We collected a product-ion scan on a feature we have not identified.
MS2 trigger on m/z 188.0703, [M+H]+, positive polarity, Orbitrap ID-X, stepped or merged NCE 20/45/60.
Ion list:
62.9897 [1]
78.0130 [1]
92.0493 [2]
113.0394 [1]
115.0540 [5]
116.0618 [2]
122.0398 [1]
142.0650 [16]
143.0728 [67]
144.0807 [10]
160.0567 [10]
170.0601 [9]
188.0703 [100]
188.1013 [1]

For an [M+H]+ ion, the uncharged species has mass 188.0703 - 1.0073 = 187.0630 Da.
Considering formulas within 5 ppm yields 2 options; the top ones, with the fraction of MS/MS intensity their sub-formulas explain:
C11H9NO2 -1.6 ppm, 88%
C6H10ClN5 +2.9 ppm, 1%
For C11H9NO2, m/z 143.0728 corresponds to C10H9N+; C6H10ClN5 offers no such fragment.
Since C11H9NO2 explains more fragment intensity than any rival, it was chosen (-1.6 ppm, RDBE 8).
Interpreting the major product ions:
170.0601 C11H8NO+, loss of water (H2O)
144.0807 C10H10N+, loss of carbon dioxide (CO2)
143.0728 C10H9N+, loss of CHO2
142.0650 C10H8N+, loss of formic acid (or H2O + CO) (CH2O2)
Substructures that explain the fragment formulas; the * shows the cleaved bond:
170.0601 *C(=O)Cc1ccc2cnccc2c1
144.0807 *Cc1ccc2cnccc2c1
143.0728 *Cc1ccc2cnccc2c1
142.0650 *Cc1ccc2cnccc2c1
Thus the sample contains 2-(isoquinolin-6-yl)acetic acid (C11H9NO2), drawn as O=C(O)Cc1ccc2cnccc2c1.
